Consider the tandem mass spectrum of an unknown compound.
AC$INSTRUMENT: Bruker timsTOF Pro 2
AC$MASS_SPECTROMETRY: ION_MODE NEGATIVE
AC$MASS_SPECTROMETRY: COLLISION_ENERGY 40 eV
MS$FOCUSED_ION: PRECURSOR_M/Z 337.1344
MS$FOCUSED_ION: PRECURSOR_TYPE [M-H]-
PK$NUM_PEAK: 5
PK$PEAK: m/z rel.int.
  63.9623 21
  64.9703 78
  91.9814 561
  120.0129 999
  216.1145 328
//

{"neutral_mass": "338.1413", "precursor_ion": "C15H21N4O3S-", "fragments": "216.1145 C12H14N3O-; 120.0129 C3H6NO2S-; 91.9814 CH2NO2S-", "formula": "C15H22N4O3S", "rdbe": "7", "groups": "amide; sulfonamide; piperidine; pyrazole", "name": "2-(1-{1H,4H,5H,6H-cyclopenta[c]pyrazole-3-carbonyl}piperidin-3-yl)-1lambda6,2-thiazolidine-1,1-dione", "smiles": "C1CCN(C2CCCN(C(=O)c3n[nH]c4c3CCC4)C2)S1(=O)=O"}
